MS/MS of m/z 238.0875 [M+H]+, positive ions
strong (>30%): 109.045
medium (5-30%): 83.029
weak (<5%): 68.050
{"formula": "C12H12FNO3", "fragments": "109.045 C7H6F+", "diagnostic_ions": "109.045 = fluorobenzyl", "smiles": "N1(Cc2ccccc2F)CC(C(=O)O)CC1=O", "instrument": "Orbitrap ID-X", "collision_energy": "NCE 60"}
